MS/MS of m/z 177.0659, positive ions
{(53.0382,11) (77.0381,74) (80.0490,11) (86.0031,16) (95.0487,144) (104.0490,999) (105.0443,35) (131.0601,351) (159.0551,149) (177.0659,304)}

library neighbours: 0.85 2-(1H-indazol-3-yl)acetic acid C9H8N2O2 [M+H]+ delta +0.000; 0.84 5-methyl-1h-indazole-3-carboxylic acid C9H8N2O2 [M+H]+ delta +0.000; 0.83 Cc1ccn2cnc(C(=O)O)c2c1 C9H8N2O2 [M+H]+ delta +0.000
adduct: [M+H]+
neutral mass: 176.0586
candidate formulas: C9H8N2O2 (+0.3 ppm)
formula: C9H8N2O2
neutral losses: H2O (water) to 159.0551; CH2O2 (formic acid (or H2O + CO)) to 131.0601
rdbe: 7
smiles: Cc1cc(C(=O)O)c2[nH]ncc2c1
instrument: Orbitrap ID-X
collision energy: 45% (normalized)
